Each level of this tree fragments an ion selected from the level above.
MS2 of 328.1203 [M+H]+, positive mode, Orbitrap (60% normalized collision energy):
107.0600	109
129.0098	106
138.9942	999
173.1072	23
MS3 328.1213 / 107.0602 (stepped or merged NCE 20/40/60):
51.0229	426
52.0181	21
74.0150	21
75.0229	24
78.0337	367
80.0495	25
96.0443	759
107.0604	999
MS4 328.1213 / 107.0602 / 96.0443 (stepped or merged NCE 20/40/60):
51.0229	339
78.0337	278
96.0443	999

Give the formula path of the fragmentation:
C18H19ClN3O+, minus C12H12ClNO gives C6H7N2+
Formula: C18H18ClN3O
Smiles: O=C(c1cccc(Cl)c1)N1CCC2CN(c3ccccn3)CC21
